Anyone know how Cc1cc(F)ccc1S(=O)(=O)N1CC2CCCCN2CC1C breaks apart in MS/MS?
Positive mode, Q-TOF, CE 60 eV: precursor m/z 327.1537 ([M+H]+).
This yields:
strong:
98.0969
medium:
96.0814
weak:
70.0659,139.1237
Collision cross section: 167.8
